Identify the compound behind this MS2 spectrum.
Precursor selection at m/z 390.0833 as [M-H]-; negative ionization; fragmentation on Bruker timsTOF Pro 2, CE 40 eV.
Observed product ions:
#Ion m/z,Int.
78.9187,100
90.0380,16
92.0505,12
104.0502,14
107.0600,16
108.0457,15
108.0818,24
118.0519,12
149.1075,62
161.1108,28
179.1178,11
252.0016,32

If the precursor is [M-H]-, then M = 390.0833 + 1.0073 = 391.0906 Da.
Elemental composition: C18H22BrN3O2, +2.7 ppm, RDBE 9.
Here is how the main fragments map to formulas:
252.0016 C11H11BrNO-, loss of C7H10N2O
149.1075 C9H13N2-, loss of C9H8BrNO2
108.0818 C7H10N-, loss of C11H11BrN2O2
107.0600 C6H7N2-, loss of C12H14BrNO2
78.9187 Br-, loss of C18H21N3O2; bromide
Fragment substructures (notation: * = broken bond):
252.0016 *CCC(*)C(=O)NCc1ccc(Br)cc1
108.0818 *NCc1ccc(*)cc1
107.0600 *c1cnn(C(C)C)c1
Formula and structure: C18H22BrN3O2; CC(C)n1cc(C2OCCC2C(=O)NCc2ccc(Br)cc2)cn1
